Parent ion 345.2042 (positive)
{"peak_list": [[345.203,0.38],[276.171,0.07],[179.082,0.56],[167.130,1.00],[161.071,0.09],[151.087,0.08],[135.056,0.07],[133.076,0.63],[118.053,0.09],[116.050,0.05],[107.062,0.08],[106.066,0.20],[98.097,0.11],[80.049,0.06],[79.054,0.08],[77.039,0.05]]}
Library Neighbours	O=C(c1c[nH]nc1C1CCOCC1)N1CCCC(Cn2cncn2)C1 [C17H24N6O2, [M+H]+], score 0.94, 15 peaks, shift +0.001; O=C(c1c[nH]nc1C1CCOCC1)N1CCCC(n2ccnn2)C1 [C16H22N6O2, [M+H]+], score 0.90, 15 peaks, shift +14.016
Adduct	[M+H]+
Neutral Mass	344.1961
Formula	C17H24N6O2
Fragments	179.082 C9H11N2O2+; 167.130 C8H15N4+; 161.071 C9H9N2O+; 151.087 C8H11N2O+; 133.076 C8H9N2+; 118.053 C7H6N2+; 106.066 C7H8N+; 98.097 C6H12N+
Groups	amide; piperidine; pyrazole
Smiles	C1CCN(C(=O)c2c[nH]nc2C2CCOCC2)CC1Cn1ccnn1
Name	1-[3-(oxan-4-yl)-1H-pyrazole-4-carbonyl]-3-[(1H-1,2,3-triazol-1-yl)methyl]piperidine
Instrument	Bruker timsTOF Pro 2
Collision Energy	stepped 20/40/60 eV
Ccs	173.6
